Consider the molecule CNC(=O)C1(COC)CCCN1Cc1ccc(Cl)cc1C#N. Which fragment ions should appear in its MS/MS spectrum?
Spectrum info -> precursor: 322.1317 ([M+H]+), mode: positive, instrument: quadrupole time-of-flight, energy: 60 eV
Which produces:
strong, above 30% of base peak:
150.011 [C8H5ClN+]
medium, 5-30%:
123.000 [C7H4Cl+],114.034 [C8H4N+]
weak, below 5%:
115.042 [C8H5N+],123.995,98.060 [C5H8NO+]
